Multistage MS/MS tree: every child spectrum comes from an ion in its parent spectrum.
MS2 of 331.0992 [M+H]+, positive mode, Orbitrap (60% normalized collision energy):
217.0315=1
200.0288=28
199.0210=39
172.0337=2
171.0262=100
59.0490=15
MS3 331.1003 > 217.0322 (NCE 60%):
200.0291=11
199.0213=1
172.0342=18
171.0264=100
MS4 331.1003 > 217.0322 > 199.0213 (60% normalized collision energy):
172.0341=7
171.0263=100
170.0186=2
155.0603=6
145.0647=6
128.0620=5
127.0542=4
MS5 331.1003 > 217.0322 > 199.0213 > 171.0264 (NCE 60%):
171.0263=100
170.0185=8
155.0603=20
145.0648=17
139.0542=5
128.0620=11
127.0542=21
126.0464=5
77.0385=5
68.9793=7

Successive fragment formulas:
C18H19O4S+ -(C6H10O2)-> C12H9O2S+ -(H2O)-> C12H7OS+ -(CO)-> C11H7S+
Question: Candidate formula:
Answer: C18H18O4S
Question: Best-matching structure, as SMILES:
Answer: c1ccc(OC(C)(C)C(=O)OCC)c2c1c1ccccc1[s+]2[O-]
